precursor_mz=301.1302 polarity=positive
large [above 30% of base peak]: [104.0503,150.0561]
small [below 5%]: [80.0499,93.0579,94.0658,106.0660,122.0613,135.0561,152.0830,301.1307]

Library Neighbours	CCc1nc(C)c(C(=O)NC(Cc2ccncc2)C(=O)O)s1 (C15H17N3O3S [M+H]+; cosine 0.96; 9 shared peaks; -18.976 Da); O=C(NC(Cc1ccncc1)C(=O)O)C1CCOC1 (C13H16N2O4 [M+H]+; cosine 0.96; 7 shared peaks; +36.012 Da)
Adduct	[M+H]+
Candidate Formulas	C15H16N4O3 (+2.3 ppm), C15H24O2S2 (+3.8 ppm), C9H18F2N4O5 (-5.3 ppm); 37 CHNOPSFCl formulas within 10 ppm
Formula	C15H16N4O3
Smiles	Cc1ncc(C(=O)NC(Cc2ccncc2)C(=O)O)c(C)n1
Instrument	Bruker timsTOF Pro 2
Collision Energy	stepped 20/40/60 eV
Ccs	177.3
